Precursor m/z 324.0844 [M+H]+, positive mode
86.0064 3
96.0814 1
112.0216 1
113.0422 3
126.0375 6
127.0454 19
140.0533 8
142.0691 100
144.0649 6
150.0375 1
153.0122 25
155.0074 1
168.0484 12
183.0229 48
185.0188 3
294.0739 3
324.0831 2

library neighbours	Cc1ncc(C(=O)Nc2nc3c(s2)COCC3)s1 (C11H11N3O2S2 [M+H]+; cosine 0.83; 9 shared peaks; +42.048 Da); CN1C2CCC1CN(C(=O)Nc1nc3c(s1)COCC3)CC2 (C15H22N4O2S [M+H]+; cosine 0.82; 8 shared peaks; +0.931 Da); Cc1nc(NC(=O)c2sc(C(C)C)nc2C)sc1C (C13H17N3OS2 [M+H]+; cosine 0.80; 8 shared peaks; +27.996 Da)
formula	C14H17N3O2S2
fragments	183.0229 C7H7N2O2S+; 168.0484 C8H10NOS+; 153.0122 C6H5N2OS+; 142.0691 C7H12NS+; 127.0454 C6H9NS+
rdbe	8
smiles	CC(C)(C)c1ncsc1C(=O)Nc1nc2c(s1)COCC2
instrument	Bruker timsTOF Pro 2
collision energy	40 eV
ccs	178.3
